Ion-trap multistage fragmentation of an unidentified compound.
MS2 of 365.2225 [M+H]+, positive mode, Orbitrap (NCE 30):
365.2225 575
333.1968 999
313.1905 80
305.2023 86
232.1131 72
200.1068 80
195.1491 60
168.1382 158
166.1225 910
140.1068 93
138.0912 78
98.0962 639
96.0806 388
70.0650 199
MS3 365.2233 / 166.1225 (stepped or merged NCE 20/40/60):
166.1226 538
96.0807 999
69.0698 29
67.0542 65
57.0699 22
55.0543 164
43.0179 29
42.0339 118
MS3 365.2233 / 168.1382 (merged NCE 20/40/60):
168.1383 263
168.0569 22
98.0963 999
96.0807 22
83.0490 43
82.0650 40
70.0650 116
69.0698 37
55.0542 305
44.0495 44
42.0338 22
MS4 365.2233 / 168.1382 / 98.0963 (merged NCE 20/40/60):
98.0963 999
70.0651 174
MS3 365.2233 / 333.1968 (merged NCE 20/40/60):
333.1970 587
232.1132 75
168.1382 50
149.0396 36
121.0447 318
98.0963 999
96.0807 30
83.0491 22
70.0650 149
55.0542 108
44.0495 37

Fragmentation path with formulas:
C20H30FN2O3+, minus C10H14FNO2 gives C10H16NO+
C20H30FN2O3+, minus C10H12FNO2 gives C10H18NO+, minus C4H6O gives C6H12N+
C20H30FN2O3+, minus CH4O gives C19H26FN2O2+
1. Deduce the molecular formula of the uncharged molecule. C20H29FN2O3
2. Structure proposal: COC(C)(C(=O)NC1CCN(CC2CCOC2)CC1)c1ccccc1F
